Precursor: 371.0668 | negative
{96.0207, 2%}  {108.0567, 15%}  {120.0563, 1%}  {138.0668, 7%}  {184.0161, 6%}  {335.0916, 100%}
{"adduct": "[M+Cl]-", "neutral_mass": "336.0989", "formula": "C15H17ClN4O3", "fragments": "335.0916 C15H16ClN4O3-; 138.0668 C6H8N3O-; 108.0567 C5H6N3-", "neutral_losses": "ClH (hydrogen chloride) to 335.0916", "groups": "amide, methoxy, benzene ring, aryl chloride", "smiles": "N(CC1CCOC1c1ncn[nH]1)C(=O)c1ccc(OC)c(Cl)c1", "instrument": "Bruker timsTOF Pro 2", "collision_energy": "20/40/60 eV combined", "ccs": "258.7"}
